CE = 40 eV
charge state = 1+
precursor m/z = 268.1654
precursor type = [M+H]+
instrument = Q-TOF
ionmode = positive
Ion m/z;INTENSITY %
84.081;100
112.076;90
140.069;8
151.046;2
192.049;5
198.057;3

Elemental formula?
C13H21N3O3
Which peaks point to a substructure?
84.081 = tetrahydropyridinium (piperidine type)
Note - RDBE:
5
Best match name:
7-methyl-1-[2-(2-oxopiperidin-1-yl)acetyl]-1,4-diazepan-5-one
Proposed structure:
CC1CC(=O)NCCN1C(=O)CN1CCCCC1=O
